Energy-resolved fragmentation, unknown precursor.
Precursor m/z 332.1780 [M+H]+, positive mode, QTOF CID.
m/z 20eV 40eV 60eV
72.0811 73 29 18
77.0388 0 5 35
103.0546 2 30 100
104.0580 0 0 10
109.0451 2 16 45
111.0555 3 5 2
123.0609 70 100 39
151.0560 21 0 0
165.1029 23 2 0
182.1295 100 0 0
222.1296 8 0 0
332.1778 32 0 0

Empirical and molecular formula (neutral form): C18H22FN3O2. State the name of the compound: N-[1-(3-cyclopropyl-1,2,4-oxadiazol-5-yl)-2-methylpropyl]-3-(2-fluorophenyl)propanamide. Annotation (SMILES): CC(C)C(NC(=O)CCc1ccccc1F)c1nc(C2CC2)no1.
